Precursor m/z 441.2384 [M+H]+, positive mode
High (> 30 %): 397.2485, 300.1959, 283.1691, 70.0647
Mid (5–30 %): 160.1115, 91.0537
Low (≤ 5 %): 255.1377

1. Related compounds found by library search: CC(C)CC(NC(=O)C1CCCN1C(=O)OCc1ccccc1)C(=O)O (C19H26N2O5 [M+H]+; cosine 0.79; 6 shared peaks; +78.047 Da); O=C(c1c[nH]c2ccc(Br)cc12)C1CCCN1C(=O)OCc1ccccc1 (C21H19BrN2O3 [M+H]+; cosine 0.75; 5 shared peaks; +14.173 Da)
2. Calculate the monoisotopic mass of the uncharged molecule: 440.2311
3. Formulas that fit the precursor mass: C25H32N2O5 (0.0 ppm), C18H29FN8O4 (+3.5 ppm), C18H30ClFN10 (-3.7 ppm), C24H37ClO5 (-4.2 ppm), C19H37ClN2O7 (+5.0 ppm); 51 CHNOPSFCl formulas within 5 ppm
4. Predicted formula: C25H32N2O5
5. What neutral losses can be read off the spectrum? CO2 (carbon dioxide) to 397.2485
6. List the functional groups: amide, carbamate, benzene ring, pyrrolidine
7. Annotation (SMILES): CCOc1ccc(CCNC(=O)C2CCCN2C(=O)OCc2ccccc2)cc1OCC
8. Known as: BENZYL 2-{[2-(3,4-DIETHOXYPHENYL)ETHYL]CARBAMOYL}PYRROLIDINE-1-CARBOXYLATE
9. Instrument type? Orbitrap ID-X
10. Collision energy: NCE 20
